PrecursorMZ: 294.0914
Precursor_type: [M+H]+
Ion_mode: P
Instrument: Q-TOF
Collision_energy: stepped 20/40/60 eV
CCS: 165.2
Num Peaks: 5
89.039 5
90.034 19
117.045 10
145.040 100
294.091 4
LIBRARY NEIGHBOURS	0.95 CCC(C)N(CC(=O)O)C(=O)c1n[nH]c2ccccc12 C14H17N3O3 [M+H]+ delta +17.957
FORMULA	C13H15N3O3S
FRAGMENTS	145.040 C8H5N2O+, 117.045 C7H5N2+
SMILES	CC1CN(C(=O)c2n[nH]c3ccccc23)CCS1(=O)=O
